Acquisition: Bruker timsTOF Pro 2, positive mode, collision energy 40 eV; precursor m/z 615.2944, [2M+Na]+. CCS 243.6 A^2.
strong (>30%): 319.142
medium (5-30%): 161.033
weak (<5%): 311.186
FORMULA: C18H20N2O2
SMILES: O=C(Cc1ccon1)N1CC2CCCCC21c1ccccc1
